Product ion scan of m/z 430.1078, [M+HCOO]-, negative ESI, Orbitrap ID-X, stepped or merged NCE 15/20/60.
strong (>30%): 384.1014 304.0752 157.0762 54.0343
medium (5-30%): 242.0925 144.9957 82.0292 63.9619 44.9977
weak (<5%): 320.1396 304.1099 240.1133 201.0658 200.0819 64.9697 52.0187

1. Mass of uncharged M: 385.1096
2. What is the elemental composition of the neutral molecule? C19H19N3O4S
3. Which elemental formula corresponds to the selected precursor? C20H20N3O6S-
4. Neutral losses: CH2O2 (formic acid from the adduct) to 384.1014
5. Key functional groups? amide; sulfone; benzene ring; furan; pyrazole
6. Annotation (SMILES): Cn1nc(-c2ccccc2)cc1C(=O)N1CC(S(=O)(=O)Cc2ccco2)C1
